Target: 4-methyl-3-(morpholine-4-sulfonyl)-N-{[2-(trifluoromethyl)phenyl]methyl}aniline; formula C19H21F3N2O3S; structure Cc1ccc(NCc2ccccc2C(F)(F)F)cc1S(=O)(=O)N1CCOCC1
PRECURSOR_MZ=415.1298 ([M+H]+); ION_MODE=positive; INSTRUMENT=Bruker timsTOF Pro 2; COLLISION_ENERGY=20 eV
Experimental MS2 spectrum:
high (over 30%): 159.042, 264.100, 415.130
mid (5 to 30%): 86.060, 154.033, 244.094, 255.080, 375.118
Ion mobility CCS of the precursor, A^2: 193.0
